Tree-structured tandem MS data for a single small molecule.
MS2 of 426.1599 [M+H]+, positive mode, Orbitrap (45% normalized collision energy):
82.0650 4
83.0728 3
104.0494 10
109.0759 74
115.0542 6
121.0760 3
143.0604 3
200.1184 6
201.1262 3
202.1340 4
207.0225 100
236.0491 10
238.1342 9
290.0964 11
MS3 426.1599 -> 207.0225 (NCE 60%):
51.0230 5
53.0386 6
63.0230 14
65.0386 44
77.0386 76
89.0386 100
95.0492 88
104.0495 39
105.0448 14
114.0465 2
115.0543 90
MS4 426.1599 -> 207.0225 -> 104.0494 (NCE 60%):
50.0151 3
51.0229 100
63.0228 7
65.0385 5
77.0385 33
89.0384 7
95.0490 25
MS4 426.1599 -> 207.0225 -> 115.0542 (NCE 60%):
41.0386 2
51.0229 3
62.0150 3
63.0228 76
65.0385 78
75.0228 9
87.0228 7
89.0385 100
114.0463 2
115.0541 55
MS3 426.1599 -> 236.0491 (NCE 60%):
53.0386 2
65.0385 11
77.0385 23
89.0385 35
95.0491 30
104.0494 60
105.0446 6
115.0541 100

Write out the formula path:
C21H24N5O3S+ -(C12H17N3O)-> C9H7N2O2S+
C21H24N5O3S+ -(C11H14N2O)-> C10H10N3O2S+
Give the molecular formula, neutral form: C21H23N5O3S
Structure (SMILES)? Cc1ccc(NC(=O)C2CCCN(S(=O)(=O)c3cnn(-c4ccccc4)c3)C2)nc1
